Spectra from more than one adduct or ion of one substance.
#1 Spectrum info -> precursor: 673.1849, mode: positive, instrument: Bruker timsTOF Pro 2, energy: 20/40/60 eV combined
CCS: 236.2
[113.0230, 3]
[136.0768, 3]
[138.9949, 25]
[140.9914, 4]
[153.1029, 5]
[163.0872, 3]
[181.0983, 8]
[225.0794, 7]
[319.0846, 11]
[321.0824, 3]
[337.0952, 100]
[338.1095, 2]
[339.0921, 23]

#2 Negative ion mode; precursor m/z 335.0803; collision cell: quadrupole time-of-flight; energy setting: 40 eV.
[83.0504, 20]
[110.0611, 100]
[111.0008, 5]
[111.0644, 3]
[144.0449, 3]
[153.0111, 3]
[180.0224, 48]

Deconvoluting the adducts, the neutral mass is 336.0888 from 673.1849 as [2M+H]+, 336.0876 from 335.0803 as [M-H]-.
Q: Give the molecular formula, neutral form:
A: C16H17ClN2O4
Q: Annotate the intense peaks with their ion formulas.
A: from the [2M+H]+ precursor, 337.0952 C16H18ClN2O4+; 319.0846 C16H16ClN2O3+; 225.0794 C11H14ClN2O+; 153.1029 C8H13N2O+; 138.9949 C7H4ClO+
Q: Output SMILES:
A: O=C(c1cccc(Cl)c1)N1CCN(C(=O)C2(C(=O)O)CC2)CC1
Q: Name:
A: 1-[4-(3-chlorobenzoyl)piperazine-1-carbonyl]cyclopropane-1-carboxylic acid
